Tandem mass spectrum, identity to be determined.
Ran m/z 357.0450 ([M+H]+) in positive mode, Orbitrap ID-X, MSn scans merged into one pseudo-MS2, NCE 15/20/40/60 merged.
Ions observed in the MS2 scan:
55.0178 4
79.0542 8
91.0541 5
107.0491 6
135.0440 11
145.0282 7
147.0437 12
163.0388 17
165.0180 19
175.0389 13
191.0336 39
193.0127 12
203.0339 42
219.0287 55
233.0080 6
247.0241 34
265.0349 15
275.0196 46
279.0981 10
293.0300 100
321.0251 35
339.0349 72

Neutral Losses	H2O (water) to 339.0349
Formula	C14H12O11
Groups	carboxylic acid; lactone; phenol; benzene ring
Smiles	O=C(O)CC(C(=O)O)C1c2c(cc(O)c(O)c2O)C(=O)OC1C(=O)O
Name	(2R)-2-[(3S)-3-carboxy-5,6,7-trihydroxy-1-oxo-3,4-dihydro-1H-2-benzopyran-4-yl]butanedioic acid
Reported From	Phyllanthus emblica, Terminalia chebula, Terminalia citrina
